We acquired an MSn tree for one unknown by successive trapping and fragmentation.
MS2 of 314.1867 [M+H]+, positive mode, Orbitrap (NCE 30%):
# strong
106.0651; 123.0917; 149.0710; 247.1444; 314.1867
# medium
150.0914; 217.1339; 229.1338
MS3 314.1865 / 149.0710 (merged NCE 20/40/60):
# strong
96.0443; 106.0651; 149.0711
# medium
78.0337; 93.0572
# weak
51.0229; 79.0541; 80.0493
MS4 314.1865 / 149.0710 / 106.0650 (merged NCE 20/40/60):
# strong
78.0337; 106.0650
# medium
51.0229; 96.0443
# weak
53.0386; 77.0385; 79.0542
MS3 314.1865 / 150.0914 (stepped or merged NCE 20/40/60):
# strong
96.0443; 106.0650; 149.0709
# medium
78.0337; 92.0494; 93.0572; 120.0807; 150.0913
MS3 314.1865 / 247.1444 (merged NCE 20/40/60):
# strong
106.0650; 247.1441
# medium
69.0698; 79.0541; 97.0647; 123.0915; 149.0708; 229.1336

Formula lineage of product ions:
C18H24N3O2+, minus C10H15NO gives C8H9N2O+, minus CHNO gives C7H8N+
C18H24N3O2+, minus C9H12N2O gives C9H12NO+
C18H24N3O2+, minus C4H5N gives C14H19N2O2+
Question: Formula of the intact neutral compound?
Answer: C18H23N3O2
Question: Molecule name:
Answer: EiM08-39196
Question: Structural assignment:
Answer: O=C(CC1(n2cccc2)CCOCC1)NCCc1ccccn1
